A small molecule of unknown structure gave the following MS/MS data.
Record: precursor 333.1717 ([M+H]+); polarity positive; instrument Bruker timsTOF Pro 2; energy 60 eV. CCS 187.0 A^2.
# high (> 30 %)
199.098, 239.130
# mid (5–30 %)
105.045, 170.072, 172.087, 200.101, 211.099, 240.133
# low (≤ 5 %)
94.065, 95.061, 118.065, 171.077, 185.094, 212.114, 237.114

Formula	C20H20N4O
Groups	aniline nitrogen, benzene ring, pyridine, pyrrolidine, pyrimidine
Smiles	c1ncccc1-c1nc(C)cc(N2CCC(Oc3ccccc3)C2)n1
